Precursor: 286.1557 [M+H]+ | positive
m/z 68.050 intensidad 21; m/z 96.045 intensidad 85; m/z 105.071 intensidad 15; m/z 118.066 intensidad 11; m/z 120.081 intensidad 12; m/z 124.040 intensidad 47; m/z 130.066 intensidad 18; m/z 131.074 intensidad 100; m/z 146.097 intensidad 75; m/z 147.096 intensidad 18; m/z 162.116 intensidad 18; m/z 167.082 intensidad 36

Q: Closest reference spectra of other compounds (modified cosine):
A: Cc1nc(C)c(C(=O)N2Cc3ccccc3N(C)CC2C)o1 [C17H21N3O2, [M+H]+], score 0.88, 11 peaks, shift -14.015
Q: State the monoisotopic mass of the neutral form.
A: 285.1477
Q: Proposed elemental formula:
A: C16H19N3O2
Q: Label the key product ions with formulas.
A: 167.082 C8H11N2O2+; 146.097 C10H12N+; 131.074 C9H9N+; 124.040 C6H6NO2+; 96.045 C5H6NO+
Q: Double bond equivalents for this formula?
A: 9
Q: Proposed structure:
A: CN1CCN(C(=O)c2oc(C)nc2C)Cc2ccccc21
Q: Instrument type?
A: Bruker timsTOF Pro 2
Q: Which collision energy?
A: 40 eV
Q: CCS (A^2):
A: 170.6
